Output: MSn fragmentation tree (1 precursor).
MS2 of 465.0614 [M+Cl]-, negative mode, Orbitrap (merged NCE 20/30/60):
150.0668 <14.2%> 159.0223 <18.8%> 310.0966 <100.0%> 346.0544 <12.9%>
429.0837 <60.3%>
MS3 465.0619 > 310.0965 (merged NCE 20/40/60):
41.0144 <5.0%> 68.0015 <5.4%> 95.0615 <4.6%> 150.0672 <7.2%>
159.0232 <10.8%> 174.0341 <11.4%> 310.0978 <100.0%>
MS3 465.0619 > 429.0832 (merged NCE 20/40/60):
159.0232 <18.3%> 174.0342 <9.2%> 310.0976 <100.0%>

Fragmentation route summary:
C15H22ClN6O3S3- -(ClH)-> C15H21N6O3S3-
{"formula": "C15H22N6O3S3", "smiles": "O=S(=O)(c1cn(CC)cn1)N1CCC(C(=O)Nc2nnc(SCC)s2)CC1", "name": "1-[(1-ETHYL-1H-IMIDAZOL-4-YL)SULFONYL]-N-[5-(ETHYLSULFANYL)-1,3,4-THIADIAZOL-2-YL]PIPERIDINE-4-CARBOXAMIDE"}
